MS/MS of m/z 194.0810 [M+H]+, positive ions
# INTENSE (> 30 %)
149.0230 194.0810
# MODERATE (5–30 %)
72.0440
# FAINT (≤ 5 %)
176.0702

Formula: C10H11NO3
Precursor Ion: C10H12NO3+
Smiles: CN(C)C(=O)c1cccc(C(=O)O)c1
Instrument: Orbitrap ID-X
Collision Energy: 20% (normalized)
